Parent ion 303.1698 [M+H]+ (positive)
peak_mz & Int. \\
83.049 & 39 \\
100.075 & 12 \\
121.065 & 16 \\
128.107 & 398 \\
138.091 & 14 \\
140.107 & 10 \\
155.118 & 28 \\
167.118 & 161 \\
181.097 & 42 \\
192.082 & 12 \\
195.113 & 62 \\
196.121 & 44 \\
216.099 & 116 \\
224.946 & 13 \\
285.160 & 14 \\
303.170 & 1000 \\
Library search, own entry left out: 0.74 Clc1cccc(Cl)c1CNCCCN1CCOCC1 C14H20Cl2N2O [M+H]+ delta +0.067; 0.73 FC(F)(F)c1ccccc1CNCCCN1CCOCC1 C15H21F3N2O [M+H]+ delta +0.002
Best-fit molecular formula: C17H22N2O3
Fragment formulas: 196.121 C10H16N2O2+, 195.113 C10H15N2O2+, 167.118 C9H15N2O+
Molecular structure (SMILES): O=C(COc1ccccc1C)NN=C1CC(=O)CC(C)(C)C1
MS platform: Orbitrap ID-X
Collision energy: 20% (normalized)
